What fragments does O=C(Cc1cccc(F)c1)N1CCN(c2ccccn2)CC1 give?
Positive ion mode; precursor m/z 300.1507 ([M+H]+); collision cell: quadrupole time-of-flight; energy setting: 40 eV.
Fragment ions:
m/z, rel. int.
121.0765, 100
109.0451, 59
164.1190, 16
147.0922, 8
180.0826, 6
95.0612, 4
78.0343, 3
83.0295, 2
119.0610, 2
Collision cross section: 160.5
